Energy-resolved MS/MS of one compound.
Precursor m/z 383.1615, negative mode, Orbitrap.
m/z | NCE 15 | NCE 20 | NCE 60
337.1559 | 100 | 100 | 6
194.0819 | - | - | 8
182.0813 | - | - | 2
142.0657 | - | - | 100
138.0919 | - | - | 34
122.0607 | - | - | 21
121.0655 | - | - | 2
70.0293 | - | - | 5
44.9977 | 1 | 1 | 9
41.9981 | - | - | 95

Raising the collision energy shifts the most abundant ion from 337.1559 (C20H21N2O3-) to 142.0657 (C10H8N-).
{"adduct": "[M+HCOO]-", "fragments": "337.1559 C20H21N2O3-, 142.0657 C10H8N-, 138.0919 C8H12NO-, 122.0607 C7H8NO-, 41.9981 CNO-", "formula": "C20H22N2O3", "smiles": "O=C(O)C12CCC(C(=O)NCCc3cnc4ccccc4c3)(CC1)C2"}
